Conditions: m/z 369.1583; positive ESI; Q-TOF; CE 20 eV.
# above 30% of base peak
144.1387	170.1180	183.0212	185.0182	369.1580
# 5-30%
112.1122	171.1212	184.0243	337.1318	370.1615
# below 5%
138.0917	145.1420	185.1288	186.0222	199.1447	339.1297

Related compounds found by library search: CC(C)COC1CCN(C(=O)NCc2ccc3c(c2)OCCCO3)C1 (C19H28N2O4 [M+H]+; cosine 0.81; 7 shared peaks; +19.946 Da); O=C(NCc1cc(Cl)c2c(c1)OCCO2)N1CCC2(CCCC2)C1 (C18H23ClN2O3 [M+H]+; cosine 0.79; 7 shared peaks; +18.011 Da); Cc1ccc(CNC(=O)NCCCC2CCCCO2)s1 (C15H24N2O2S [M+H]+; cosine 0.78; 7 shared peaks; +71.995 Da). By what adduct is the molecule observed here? [M+H]+. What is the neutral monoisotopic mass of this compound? 368.1503. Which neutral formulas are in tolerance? C11H25ClN8O2S (+0.1 ppm), C18H25ClN2O4 (+2.0 ppm), C14H29N2O5PS (-6.7 ppm), C14H21ClN8O2 (+9.3 ppm), C15H27Cl2FN4O (-9.7 ppm); 82 CHNOPSFCl formulas within 10 ppm. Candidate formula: C18H25ClN2O4. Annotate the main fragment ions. 337.1318 C17H22ClN2O3+; 183.0212 C9H8ClO2+; 170.1180 C9H16NO2+; 144.1387 C8H18NO+; 112.1122 C7H14N+. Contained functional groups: methoxy, urea, benzene ring, piperidine, aryl chloride. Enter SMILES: COC1CCN(C(=O)NCc2cc(Cl)c3c(c2)OCCO3)CC1(C)C.
